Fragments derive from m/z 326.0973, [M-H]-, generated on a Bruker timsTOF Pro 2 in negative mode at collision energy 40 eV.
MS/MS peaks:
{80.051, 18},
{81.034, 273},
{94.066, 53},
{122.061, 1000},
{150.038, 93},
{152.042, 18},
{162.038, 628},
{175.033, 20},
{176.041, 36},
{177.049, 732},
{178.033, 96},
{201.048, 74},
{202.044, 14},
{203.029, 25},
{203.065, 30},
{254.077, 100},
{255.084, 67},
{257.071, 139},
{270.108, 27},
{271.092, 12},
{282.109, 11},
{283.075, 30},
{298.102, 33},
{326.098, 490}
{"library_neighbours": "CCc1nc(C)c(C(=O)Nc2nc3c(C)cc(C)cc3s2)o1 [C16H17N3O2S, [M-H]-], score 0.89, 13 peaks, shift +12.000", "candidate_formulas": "C17H17N3O2S (+1.3 ppm), C10H20ClFN5O2P (+5.7 ppm), C11H22ClN3O4S (+8.0 ppm), C11H17ClF3N5O (-8.5 ppm); 56 CHNOPSFCl formulas within 10 ppm", "formula": "C17H17N3O2S", "precursor_ion": "C17H16N3O2S-", "groups": "amide; benzene ring; thiazole", "smiles": "Cc1cc(C)c2nc(NC(=O)c3oc(C4CC4)nc3C)sc2c1", "name": "2-cyclopropyl-N-(4,6-dimethyl-1,3-benzothiazol-2-yl)-4-methyl-1,3-oxazole-5-carboxamide"}
